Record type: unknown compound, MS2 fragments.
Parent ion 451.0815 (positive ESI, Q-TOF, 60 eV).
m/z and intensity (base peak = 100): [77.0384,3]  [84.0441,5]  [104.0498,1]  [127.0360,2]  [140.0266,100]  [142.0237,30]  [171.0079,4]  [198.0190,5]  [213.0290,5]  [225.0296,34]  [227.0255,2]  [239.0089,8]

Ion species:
[M+H]+
Neutral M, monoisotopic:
450.0729
Identify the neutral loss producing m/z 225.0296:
C10H11ClN2O2
Indicative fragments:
77.0384 = phenyl
What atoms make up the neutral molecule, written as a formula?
C20H17ClF2N4O2S
In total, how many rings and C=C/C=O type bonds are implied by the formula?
13
Structure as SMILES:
Fc1ccc(-c2csc(NC(=O)CN(C)CC(=O)Nc3ccccc3Cl)n2)cc1F
